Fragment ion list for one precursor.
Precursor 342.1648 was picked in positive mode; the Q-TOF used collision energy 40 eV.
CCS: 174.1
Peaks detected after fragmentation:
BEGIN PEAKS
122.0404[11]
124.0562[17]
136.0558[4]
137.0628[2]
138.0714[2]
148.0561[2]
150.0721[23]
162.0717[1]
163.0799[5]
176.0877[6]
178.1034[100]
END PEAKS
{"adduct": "[M+H]+", "neutral_mass": "341.1573", "formula": "C16H24FN3O2S", "smiles": "CN(C1CCN(c2ccc(F)cc2)CC1)S(=O)(=O)N1CCCC1"}
